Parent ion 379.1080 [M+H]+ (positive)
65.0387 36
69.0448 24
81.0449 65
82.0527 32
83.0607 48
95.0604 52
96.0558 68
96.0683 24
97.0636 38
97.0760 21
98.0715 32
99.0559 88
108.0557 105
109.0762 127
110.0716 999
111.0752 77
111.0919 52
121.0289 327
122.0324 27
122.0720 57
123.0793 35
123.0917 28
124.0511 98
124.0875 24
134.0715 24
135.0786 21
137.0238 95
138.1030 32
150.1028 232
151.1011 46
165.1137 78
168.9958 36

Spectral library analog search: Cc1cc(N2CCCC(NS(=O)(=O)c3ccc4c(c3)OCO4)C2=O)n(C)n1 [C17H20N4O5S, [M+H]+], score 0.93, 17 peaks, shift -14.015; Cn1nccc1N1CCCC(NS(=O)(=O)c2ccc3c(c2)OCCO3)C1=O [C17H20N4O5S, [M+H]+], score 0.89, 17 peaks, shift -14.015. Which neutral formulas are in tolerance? C13H25ClF2N2O2S2 (-1.8 ppm), C16H18N4O5S (+2.5 ppm), C21H24Cl2S (+8.3 ppm), C14H18N8OS2 (-10.0 ppm); 154 CHNOPSFCl formulas within 10 ppm. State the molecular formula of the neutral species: C16H18N4O5S. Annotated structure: Cn1nccc1N1CCCC(NS(=O)(=O)c2ccc3c(c2)OCO3)C1=O. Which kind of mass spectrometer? Bruker timsTOF Pro 2. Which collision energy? 60 eV. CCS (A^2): 186.7.
